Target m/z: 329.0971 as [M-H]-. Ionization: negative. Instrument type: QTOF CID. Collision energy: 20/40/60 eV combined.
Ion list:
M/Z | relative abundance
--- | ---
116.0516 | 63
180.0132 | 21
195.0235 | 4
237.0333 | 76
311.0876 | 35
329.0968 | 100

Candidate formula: C17H18N2O3S. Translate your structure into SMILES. N#Cc1cccc(CS(=O)(=O)NCC(O)Cc2ccccc2)c1.
